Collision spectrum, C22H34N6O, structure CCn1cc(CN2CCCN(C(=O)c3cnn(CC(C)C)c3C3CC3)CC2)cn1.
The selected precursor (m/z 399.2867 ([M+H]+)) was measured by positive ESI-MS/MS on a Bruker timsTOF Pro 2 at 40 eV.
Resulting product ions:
FAINT, 0-5% | 135.056, 107.060
MODERATE, 5-30% | 81.045, 191.119, 163.124
INTENSE, 30-100% | 109.076
CCS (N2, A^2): 202.1
